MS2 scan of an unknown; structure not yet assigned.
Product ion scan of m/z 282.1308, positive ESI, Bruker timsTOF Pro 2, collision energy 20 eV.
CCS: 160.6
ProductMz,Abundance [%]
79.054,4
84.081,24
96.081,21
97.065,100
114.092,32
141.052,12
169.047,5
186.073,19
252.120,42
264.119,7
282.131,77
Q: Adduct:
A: [M+H-H2O]+
Q: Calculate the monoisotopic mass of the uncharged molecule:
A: 299.1333
Q: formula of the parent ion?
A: C15H18F2NO2+
Q: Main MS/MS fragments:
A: 264.119 C15H16F2NO+, 252.120 C14H16F2NO+, 186.073 C9H10F2NO+, 141.052 C8H7F2+, 114.092 C6H12NO+, 97.065 C6H9O+, 96.081 C6H10N+, 84.081 C5H10N+
Q: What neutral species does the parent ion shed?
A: H2O (water) to 264.119; CH2O (formaldehyde) to 252.120
Q: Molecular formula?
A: C15H19F2NO3
Q: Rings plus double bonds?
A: 6
Q: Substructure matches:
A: amide; alcohol; benzene ring; aryl fluoride
Q: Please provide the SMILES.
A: O=C(CCc1cc(F)ccc1F)NCC1(O)CCOCC1
Q: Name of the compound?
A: 3-(2,5-difluorophenyl)-N-[(4-hydroxyoxan-4-yl)methyl]propanamide
